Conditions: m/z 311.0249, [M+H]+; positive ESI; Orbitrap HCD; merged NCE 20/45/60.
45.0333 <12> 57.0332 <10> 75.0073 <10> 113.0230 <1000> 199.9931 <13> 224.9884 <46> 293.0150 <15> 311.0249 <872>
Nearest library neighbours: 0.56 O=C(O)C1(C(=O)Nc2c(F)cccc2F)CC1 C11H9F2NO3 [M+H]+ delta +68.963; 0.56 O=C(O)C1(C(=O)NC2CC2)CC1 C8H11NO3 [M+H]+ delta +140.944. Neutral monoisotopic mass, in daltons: 310.0179. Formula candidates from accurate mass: C13H11ClN2O3S (-0.9 ppm), C10H5F2N6O2P (-1.1 ppm), C11H7FN4O4S (+1.4 ppm), C10H9ClF2N2O5 (+2.6 ppm); 50 CHNOPSFCl formulas within 5 ppm. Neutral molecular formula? C13H11ClN2O3S. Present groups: amide, benzene ring, thiazole, aryl chloride. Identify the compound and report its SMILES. Cc1ccc(Cl)c2sc(NC(=O)C3=COCCO3)nc12.
